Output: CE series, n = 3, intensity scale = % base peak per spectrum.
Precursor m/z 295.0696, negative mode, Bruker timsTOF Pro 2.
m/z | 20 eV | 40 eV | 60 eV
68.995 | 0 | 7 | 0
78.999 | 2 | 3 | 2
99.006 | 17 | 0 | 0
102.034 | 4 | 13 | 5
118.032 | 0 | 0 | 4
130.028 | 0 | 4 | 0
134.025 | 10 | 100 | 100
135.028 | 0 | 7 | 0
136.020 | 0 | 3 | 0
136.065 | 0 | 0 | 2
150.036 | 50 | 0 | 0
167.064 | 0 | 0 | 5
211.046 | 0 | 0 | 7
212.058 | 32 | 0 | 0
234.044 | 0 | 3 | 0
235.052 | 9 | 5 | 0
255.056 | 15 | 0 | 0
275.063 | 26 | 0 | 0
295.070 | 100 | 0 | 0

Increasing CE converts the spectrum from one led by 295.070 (C14H10F3N2O2-) to one led by 134.025 (C7H4NO2-).
{"adduct": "[M-H]-", "fragments": "275.063 C14H9F2N2O2-; 255.056 C14H8FN2O2-; 212.058 C12H8N2O2-; 150.036 C8H5FNO-; 134.025 C7H4NO2-; 102.034 C7H4N-; 99.006 C2H2F3O-", "formula": "C14H11F3N2O2", "smiles": "c1ccc(NC(=O)c2ccncc2)c(OCC(F)(F)F)c1", "name": "N-[2-(2,2,2-trifluoroethoxy)phenyl]pyridine-4-carboxamide"}
